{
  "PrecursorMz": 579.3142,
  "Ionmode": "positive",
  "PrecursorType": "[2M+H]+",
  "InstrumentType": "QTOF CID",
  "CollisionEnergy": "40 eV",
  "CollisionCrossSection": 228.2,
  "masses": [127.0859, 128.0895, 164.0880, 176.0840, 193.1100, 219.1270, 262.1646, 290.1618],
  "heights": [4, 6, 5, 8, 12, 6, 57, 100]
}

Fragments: 290.1618 C14H20N5O2+, 262.1646 C13H20N5O+, 193.1100 C9H13N4O+
Formula: C14H19N5O2
Smiles: Cc1c(-c2cc(CN3CCNC(=O)C3C)on2)cnn1C
Name: 4-{[3-(1,5-dimethyl-1H-pyrazol-4-yl)-1,2-oxazol-5-yl]methyl}-3-methylpiperazin-2-one
